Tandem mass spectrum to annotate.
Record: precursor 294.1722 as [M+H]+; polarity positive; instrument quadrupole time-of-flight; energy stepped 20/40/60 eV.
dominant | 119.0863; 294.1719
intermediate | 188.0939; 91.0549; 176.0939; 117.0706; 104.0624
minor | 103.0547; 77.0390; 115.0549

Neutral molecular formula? C17H19N5
Assigned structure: N(Cc1ccc(C)cc1C)c1ncnc2c1ncn2C1CC1
Compound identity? 9-cyclopropyl-N-[(2,4-dimethylphenyl)methyl]-9H-purin-6-amine
